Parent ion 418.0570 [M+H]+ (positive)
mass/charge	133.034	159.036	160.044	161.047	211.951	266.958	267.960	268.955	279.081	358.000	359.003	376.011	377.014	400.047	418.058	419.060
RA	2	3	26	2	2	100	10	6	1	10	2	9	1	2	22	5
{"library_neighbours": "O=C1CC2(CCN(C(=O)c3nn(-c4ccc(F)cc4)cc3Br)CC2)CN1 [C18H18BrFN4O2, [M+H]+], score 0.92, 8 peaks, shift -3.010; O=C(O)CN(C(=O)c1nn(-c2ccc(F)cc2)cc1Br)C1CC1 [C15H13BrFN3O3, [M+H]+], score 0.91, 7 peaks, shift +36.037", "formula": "C19H17BrFN3O2", "neutral_losses": "C3H6 (propene) to 376.011", "groups": "amide; benzene ring; pyrazole; aryl fluoride; aryl bromide", "smiles": "c1ccc(-n2cc(Br)c(C(=O)Nc3ccccc3OCCC)n2)c(F)c1", "instrument": "Bruker timsTOF Pro 2", "collision_energy": "20/40/60 eV combined", "ccs": "202.8"}
